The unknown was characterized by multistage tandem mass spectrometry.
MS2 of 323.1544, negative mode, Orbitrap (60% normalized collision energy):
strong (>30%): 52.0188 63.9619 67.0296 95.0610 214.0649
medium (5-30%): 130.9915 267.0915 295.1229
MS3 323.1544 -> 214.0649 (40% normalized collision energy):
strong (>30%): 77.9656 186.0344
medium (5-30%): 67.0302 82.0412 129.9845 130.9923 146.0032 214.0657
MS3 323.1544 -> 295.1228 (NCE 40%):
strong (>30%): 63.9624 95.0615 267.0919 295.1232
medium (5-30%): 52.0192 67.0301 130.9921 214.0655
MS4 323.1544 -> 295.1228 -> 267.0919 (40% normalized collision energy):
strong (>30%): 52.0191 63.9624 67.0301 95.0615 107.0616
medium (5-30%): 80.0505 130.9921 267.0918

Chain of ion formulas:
C15H23N4O2S- -(C7H11N)-> C8H12N3O2S-
C15H23N4O2S- -(C2H4)-> C13H19N4O2S- -(C2H4)-> C11H15N4O2S-
1. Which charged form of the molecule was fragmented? [M-H]-
2. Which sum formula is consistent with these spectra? C15H24N4O2S
3. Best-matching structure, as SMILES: O=S(=O)(NC1CCNC12CCC2)c1ccnn1CC1CCC1
